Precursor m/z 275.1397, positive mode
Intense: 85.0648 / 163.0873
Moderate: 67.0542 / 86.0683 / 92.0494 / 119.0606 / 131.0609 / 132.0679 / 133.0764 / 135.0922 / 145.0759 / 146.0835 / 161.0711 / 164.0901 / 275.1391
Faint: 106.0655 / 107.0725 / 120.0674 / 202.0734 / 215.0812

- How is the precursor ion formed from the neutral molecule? [M+H]+
- Formula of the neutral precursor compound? C15H18N2O3
- Groups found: amide, lactam, benzene ring
- Which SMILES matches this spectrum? CC1CCC(C(=O)N2CC(=O)N(C)c3ccccc32)O1
- Instrument: Bruker timsTOF Pro 2
- Collision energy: stepped 20/40/60 eV
- Collision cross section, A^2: 159.0
